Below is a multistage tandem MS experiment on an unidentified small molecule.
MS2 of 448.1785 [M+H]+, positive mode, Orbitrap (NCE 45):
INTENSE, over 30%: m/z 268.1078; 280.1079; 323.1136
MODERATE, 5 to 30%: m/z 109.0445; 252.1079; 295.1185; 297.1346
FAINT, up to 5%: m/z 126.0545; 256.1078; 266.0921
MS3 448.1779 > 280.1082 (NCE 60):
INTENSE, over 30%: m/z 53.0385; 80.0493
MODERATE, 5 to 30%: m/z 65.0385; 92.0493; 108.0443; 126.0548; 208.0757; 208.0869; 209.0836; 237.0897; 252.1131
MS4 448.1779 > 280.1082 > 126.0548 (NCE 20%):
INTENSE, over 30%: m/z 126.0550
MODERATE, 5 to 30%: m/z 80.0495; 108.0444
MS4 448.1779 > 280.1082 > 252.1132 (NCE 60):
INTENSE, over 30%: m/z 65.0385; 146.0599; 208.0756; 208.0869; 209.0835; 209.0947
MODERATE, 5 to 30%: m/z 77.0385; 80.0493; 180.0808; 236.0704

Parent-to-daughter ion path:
C24H23FN5O3+ -(C8H9FN2O)-> C16H14N3O2+ -(CO)-> C15H14N3O+
Question: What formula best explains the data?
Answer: C24H22FN5O3
Question: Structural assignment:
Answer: COc1ccc(-c2cc3nc4c(c(=O)n3[nH]2)CN(C(=O)NCc2cccc(F)c2)CC4)cc1
